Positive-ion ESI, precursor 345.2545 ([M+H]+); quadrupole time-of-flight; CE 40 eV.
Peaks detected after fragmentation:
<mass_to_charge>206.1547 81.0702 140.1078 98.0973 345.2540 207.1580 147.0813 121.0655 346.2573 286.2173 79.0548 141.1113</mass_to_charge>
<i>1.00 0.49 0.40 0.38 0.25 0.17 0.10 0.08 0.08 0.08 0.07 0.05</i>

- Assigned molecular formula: C21H32N2O2
- Report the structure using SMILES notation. COc1cccc(CC2CCN(C3CCC(NC(C)=O)CC3)CC2)c1
